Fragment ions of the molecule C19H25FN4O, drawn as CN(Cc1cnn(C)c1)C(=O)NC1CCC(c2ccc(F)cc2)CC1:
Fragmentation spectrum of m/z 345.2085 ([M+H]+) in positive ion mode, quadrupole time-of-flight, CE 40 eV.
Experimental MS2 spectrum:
95.061/100%,126.103/26%,83.061/14%,109.046/12%
